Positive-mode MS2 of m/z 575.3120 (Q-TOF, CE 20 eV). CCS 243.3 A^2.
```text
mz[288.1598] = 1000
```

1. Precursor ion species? [2M+H]+
2. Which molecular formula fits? C17H21NO3
3. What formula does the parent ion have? C34H43N2O6+
